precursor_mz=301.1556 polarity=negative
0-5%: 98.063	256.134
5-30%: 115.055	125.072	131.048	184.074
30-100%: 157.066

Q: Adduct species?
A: [M-H]-
Q: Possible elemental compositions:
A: C17H22N2O3 (-0.5 ppm), C14H26ClF3O (+1.5 ppm), C12H23ClN6O (+2.3 ppm), C12H25F3N2OS (-3.6 ppm); 23 CHNOPSFCl formulas within 10 ppm
Q: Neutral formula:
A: C17H22N2O3
Q: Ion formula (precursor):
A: C17H21N2O3-
Q: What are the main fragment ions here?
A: 256.134 C16H18NO2-; 157.066 C11H9O-; 125.072 C6H9N2O-; 115.055 C9H7-
Q: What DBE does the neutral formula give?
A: 8
Q: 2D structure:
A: Cc1ccccc1C1(C(=O)N2CCCC(O)(C(N)=O)C2)CC1
Q: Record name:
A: 3-hydroxy-1-[1-(2-methylphenyl)cyclopropanecarbonyl]piperidine-3-carboxamide
Q: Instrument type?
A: Bruker timsTOF Pro 2
Q: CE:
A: 40 eV
Q: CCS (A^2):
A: 172.5
